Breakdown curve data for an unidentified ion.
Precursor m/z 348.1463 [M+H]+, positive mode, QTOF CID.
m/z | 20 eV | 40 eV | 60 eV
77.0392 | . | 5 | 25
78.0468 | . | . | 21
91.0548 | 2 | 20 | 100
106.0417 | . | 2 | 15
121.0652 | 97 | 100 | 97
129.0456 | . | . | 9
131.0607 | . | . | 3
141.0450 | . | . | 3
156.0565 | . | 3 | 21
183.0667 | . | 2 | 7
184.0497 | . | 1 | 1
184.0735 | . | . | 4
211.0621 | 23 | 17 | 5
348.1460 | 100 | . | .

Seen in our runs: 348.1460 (C19H18N5O2+) tops the low-energy scan, 91.0548 (C7H7+) tops the high-energy scan.
Best-fit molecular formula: C19H17N5O2
Propose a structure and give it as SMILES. COc1cccc(CNC(=O)c2ccc(-n3ncc(C#N)c3N)cc2)c1
